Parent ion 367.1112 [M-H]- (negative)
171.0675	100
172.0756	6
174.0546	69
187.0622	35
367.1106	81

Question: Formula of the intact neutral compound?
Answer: C20H20N2O3S
Question: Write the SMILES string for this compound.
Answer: Cc1cc(=O)[nH]c2c(C)cc(S(=O)(=O)N3CCc4ccccc4C3)cc12
Question: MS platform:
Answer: Orbitrap ID-X
Question: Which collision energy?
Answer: stepped or merged NCE 20/45/60
